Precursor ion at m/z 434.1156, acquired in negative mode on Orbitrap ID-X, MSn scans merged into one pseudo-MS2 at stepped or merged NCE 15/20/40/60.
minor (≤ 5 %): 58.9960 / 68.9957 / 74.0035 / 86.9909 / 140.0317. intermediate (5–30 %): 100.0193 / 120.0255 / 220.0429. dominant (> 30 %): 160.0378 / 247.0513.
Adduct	[M-H]-
Neutral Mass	435.1228
Precursor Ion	C21H19F3N3O2S-
Formula	C21H20F3N3O2S
Rdbe	12
Smiles	C(=O)(CC1SC(=Nc2cccc(C(F)(F)F)c2)N(CC)C1=O)Nc1cccc(C)c1
